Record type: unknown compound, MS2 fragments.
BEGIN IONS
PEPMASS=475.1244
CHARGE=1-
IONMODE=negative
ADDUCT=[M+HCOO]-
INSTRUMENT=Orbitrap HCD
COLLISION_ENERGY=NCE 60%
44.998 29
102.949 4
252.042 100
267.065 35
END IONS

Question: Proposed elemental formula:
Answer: C22H22O9
Question: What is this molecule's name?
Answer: Ononin
Question: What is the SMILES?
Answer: COc1ccc(-c2coc3cc(OC4OC(CO)C(O)C(O)C4O)ccc3c2=O)cc1
Question: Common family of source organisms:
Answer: Fabaceae
